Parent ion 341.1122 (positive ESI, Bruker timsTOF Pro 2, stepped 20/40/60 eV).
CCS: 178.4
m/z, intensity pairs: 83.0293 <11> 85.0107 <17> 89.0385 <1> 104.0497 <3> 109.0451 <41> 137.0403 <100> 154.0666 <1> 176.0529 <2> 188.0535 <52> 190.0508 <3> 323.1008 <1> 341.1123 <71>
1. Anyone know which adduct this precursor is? [M+H]+
2. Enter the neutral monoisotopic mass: 340.1046
3. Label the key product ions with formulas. 137.0403 C8H6FO+, 109.0451 C7H6F+, 104.0497 C7H6N+
4. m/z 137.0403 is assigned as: C8H6FO+
5. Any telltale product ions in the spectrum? 109.0451 = fluorobenzyl
6. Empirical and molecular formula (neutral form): C19H17FN2OS
7. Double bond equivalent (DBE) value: 12
8. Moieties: amide; benzene ring; thiazole; aryl fluoride
9. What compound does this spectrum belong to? 2-fluoro-3-methyl-N-[2-(2-phenyl-1,3-thiazol-4-yl)ethyl]benzamide
10. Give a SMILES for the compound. c1cccc(-c2nc(CCNC(=O)c3cccc(C)c3F)cs2)c1
